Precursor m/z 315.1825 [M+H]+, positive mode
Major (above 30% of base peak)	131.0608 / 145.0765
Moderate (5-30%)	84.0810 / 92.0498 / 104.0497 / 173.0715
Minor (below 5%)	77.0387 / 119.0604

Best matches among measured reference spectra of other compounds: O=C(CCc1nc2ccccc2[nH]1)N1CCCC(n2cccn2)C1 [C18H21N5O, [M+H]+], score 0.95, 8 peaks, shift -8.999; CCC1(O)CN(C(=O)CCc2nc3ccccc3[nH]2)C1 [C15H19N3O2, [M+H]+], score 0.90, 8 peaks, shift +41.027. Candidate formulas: C16H27ClN2O2 (-2.8 ppm), C17H22N4O2 (+3.0 ppm), C12H23ClN8 (+5.7 ppm), C14H26N4O2S (-7.7 ppm), C22H22N2 (-9.8 ppm); 28 CHNOPSFCl formulas within 10 ppm. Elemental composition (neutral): C17H22N4O2. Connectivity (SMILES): CNC(=O)C1CCCCN1C(=O)CCc1nc2ccccc2[nH]1. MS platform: Bruker timsTOF Pro 2. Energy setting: 60 eV. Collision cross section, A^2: 172.9.
